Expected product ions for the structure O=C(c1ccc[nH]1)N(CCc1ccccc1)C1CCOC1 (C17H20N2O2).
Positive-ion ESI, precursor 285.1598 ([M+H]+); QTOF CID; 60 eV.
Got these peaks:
77.040 67 C6H5+
79.056 51 C6H7+
94.030 29 C5H4NO+
103.055 57 C8H7+
105.071 100 C8H9+
